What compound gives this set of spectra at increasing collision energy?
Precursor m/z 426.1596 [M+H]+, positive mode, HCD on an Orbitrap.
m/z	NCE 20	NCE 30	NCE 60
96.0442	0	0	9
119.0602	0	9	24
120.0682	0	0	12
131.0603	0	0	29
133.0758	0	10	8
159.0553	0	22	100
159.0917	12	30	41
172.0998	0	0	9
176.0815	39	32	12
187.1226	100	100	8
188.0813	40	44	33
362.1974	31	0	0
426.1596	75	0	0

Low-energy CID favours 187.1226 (C12H15N2+), whereas high-energy CID favours 159.0553 (C9H7N2O+).
Peak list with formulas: 362.1974 C21H24N5O+, 187.1226 C12H15N2+, 176.0815 C9H10N3O+, 159.0917 C10H11N2+, 159.0553 C9H7N2O+, 131.0603 C8H7N2+, 120.0682 C7H8N2+, 119.0602 C7H7N2+
MolecularFormula: C21H23N5O3S
Enter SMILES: Cc1nc2ccccn2c1C(=O)N1CCC(N2c3ccccc3N(C)S2(=O)=O)CC1
